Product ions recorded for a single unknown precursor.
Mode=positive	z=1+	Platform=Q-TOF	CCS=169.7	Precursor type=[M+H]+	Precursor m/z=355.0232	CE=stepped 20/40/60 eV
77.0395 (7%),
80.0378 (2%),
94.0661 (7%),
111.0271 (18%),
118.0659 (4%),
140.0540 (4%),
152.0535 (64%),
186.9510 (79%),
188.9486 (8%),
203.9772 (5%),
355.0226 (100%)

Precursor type [M+H]+; M(neutral) = 355.0232 - 1.0073 = 354.0159 Da.
Elemental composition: C13H15BrN4OS, +2.6 ppm, RDBE 8.
Major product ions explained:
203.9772 C5H7BrN3O+, loss of C8H9NS
186.9510 C5H4BrN2O+, loss of C8H12N2S
152.0535 C8H10NS+, loss of C5H6BrN3O
140.0540 C7H10NS+, loss of C6H6BrN3O
111.0271 C6H7S+, loss of C7H9BrN4O
All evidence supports C13H15BrN4OS with the connectivity Cc1nc(C2CCCN2C(=O)c2nn(C)cc2Br)cs1.
